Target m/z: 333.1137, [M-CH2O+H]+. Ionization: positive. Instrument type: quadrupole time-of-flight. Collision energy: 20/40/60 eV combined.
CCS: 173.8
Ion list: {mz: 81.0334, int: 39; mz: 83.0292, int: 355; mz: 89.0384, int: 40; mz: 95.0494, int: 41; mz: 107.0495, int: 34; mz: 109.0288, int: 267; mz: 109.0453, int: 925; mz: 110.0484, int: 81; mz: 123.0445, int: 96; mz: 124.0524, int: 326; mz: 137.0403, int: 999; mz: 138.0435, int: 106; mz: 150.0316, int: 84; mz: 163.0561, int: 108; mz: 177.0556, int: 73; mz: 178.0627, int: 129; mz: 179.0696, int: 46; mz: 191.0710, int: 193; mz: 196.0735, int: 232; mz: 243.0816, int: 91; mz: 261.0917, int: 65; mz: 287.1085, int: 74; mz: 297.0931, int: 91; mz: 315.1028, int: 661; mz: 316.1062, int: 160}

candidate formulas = C19H19FO6 (+1.2 ppm), C16H24Cl2N2O3 (+1.6 ppm), C11H23FN2O8S (+3.0 ppm), C20H24ClO2P (-9.0 ppm); 111 CHNOPSFCl formulas within 10 ppm
formula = C19H19FO6
fragments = 315.1028 C18H16FO4+; 196.0735 C10H12O4+; 178.0627 C10H10O3+; 137.0403 C8H6FO+; 124.0524 C7H8O2+; 109.0453 C7H6F+; 109.0288 C6H5O2+; 83.0292 C5H4F+
neutral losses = H2O (water) to 315.1028
diagnostic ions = 109.0453 = fluorobenzyl
groups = ester, methoxy, benzene ring, aryl fluoride
smiles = COc1ccc(OCCC(=O)OCc2cc(F)cc3c2OCOC3)cc1
